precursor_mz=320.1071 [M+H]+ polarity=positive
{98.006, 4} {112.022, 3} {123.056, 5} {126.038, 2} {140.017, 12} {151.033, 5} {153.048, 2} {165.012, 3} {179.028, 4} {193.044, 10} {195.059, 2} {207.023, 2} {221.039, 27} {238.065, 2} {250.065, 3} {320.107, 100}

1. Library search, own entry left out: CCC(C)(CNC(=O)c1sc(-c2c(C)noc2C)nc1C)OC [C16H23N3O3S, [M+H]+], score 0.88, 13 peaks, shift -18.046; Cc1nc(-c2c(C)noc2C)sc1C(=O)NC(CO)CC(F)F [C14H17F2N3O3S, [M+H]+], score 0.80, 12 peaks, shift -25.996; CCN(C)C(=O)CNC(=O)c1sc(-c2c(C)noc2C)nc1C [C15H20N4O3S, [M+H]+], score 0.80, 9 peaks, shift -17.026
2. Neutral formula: C15H17N3O3S
3. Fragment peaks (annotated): 221.039 C10H9N2O2S+, 193.044 C9H9N2OS+, 179.028 C8H7N2OS+, 151.033 C7H7N2S+, 98.006 C4H4NS+
4. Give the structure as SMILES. Cc1onc(C)c1-c1nc(C)c(C(=O)NC2C3COCC32)s1
5. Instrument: Bruker timsTOF Pro 2
6. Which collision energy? 20/40/60 eV combined
7. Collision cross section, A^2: 180.7
